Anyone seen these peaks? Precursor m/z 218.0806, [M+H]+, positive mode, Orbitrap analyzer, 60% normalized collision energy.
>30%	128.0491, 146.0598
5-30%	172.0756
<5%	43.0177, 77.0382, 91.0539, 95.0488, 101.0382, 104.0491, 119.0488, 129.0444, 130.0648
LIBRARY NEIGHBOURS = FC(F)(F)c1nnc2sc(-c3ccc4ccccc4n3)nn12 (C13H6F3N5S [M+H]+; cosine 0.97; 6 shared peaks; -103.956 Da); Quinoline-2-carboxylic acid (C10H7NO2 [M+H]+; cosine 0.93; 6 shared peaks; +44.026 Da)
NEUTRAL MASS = 217.0739
CANDIDATE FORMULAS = C7H12ClN5O (+1.3 ppm), C10H13F2NS (-1.6 ppm), C6H12N5O2P (+2.1 ppm), C12H11NO3 (-2.6 ppm), C7H11F4NO2 (+3.4 ppm)
FORMULA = C12H11NO3
GROUPS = carboxylic acid; benzene ring; pyridine
SMILES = CC(C(=O)O)n1ccc2ccccc2c1=O
